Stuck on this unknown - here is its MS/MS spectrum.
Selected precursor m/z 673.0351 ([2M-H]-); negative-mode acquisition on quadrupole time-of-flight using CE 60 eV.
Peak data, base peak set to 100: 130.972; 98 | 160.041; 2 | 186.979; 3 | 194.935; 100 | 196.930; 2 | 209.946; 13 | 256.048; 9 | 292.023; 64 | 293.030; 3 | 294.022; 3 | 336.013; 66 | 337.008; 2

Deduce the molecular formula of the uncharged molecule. C12H16ClNO4S2. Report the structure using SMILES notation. C(=O)(O)C1CCN(S(=O)(=O)c2cc(C)c(Cl)s2)CC1C. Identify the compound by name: 1-[(5-chloro-4-methylthiophen-2-yl)sulfonyl]-3-methylpiperidine-4-carboxylic acid.
